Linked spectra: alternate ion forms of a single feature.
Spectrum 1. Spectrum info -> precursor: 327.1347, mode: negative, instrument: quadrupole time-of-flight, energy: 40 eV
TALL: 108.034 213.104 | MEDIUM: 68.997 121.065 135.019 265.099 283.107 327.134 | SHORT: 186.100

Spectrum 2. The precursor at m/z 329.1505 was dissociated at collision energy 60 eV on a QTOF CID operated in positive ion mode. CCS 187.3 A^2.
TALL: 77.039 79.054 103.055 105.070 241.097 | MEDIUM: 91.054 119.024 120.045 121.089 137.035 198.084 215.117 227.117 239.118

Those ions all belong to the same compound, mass 328.1420 from 327.1347 as [M-H]-, 328.1432 from 329.1505 as [M+H]+.
1. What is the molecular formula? C18H20N2O4
2. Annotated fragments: from the [M-H]- precursor, 283.107 C16H15N2O3-; 213.104 C13H13N2O-; 135.019 C6H3N2O2-; 121.065 C8H9O-; 108.034 C5H4N2O-
3. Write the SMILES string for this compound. Cc1ccc(Oc2ccc(NC(=O)C3COCCO3)cn2)cc1C
4. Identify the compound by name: N-[6-(3,4-dimethylphenoxy)pyridin-3-yl]-1,4-dioxane-2-carboxamide
